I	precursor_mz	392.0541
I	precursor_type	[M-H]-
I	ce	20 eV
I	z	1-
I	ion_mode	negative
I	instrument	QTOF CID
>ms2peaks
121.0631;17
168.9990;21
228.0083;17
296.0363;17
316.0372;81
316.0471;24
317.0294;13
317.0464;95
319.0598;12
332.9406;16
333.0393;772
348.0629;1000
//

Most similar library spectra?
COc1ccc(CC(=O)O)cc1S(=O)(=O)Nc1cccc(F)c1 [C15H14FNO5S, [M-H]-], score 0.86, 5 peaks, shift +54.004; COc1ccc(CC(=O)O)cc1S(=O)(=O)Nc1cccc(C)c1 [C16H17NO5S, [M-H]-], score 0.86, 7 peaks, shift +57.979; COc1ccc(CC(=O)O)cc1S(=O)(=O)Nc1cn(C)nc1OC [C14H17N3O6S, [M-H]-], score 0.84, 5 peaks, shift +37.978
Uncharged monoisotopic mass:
393.0606
Which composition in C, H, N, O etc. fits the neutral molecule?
C14H14F3N3O5S
Peak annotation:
348.0629 C13H13F3N3O3S-, 316.0372 C12H9F3N3O2S-
Connectivity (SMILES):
COc1ccc(CC(=O)O)cc1S(=O)(=O)Nc1cn(C)nc1C(F)(F)F
Proper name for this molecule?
2-(4-methoxy-3-{[1-methyl-3-(trifluoromethyl)-1H-pyrazol-4-yl]sulfamoyl}phenyl)acetic acid
